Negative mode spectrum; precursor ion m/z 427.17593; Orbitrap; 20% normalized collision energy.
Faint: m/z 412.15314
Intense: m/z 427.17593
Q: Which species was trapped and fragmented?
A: [M-H]-
Q: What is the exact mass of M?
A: 428.1835
Q: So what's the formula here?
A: C24H28O7
Q: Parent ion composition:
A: C24H27O7-
Q: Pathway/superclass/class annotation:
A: Shikimates and Phenylpropanoids; Xanthones
Q: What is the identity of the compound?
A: Cratoxylone
Q: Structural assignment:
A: COc1c(O)cc2oc3cc(O)c(CCC(C)(C)O)c(O)c3c(=O)c2c1CC=C(C)C
Q: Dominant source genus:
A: Garcinia
